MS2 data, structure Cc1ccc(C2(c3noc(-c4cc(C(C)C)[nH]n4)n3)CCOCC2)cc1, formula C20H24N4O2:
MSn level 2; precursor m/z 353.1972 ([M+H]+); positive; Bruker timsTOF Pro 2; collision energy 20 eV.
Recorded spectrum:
INTERMEDIATE: m/z 105.0704 [C8H9+] / 131.0857 [C10H11+] / 145.1017 [C11H13+] / 154.0979 / 157.1000 [C12H13+] / 172.1126 / 173.0982 [C12H13O+] / 199.1235 [C13H15N2+] / 217.1342 [C13H17N2O+] / 290.1656
DOMINANT: m/z 137.0715 [C7H9N2O+] / 175.1123 [C12H15O+] / 200.1074 / 353.1983 [C20H25N4O2+]
CCS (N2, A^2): 191.8
